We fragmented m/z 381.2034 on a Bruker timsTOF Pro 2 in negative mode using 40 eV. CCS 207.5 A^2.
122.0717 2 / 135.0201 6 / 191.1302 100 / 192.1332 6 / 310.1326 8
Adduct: [M-H]-
Neutral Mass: 382.2117
Candidate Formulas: C20H26N6O2 (-2.7 ppm), C17H35O7P (-3.6 ppm), C19H33ClF2O3 (+5.4 ppm), C17H27FN6O3 (-5.7 ppm); 53 CHNOPSFCl formulas within 10 ppm
Formula: C20H26N6O2
Precursor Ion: C20H25N6O2-
Smiles: C1(c2n[nH]c(C3CC3)n2)CCCN(C(=O)c2c[nH]c(C(=O)N3CCCC3)c2)C1
Name: 3-(5-cyclopropyl-1H-1,2,4-triazol-3-yl)-1-[5-(pyrrolidine-1-carbonyl)-1H-pyrrole-3-carbonyl]piperidine
